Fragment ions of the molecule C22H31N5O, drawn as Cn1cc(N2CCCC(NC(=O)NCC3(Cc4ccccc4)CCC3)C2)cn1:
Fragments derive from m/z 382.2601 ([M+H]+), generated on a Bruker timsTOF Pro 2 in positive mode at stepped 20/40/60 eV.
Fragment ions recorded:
{"masses": [91.0554,108.0566,136.0880,164.1192,176.1443,181.1456,207.1249,382.2606], "heights": [5,14,12,100,6,21,41,57], "ann": ["C7H7+","C5H6N3+","C7H10N3+","C9H14N3+","C12H18N+","C9H17N4+","C10H15N4O+","C22H32N5O+"]}
CCS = 196.2
